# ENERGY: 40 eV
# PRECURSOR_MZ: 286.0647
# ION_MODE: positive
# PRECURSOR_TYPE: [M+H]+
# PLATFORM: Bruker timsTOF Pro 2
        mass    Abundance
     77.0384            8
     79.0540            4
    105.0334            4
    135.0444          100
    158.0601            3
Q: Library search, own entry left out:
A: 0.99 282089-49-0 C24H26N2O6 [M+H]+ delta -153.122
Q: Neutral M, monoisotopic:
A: 285.0572
Q: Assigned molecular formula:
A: C14H11N3O2S
Q: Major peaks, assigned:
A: 135.0444 C8H7O2+, 105.0334 C7H5O+, 79.0540 C6H7+, 77.0384 C6H5+
Q: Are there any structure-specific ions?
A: 135.0444 = methylenedioxybenzyl or methoxybenzoyl, 77.0384 = phenyl
Q: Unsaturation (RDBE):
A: 11
Q: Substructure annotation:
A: benzene ring, thiophene, pyrimidine
Q: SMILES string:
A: c1nc(NCc2ccc3c(c2)OCO3)c2sccc2n1
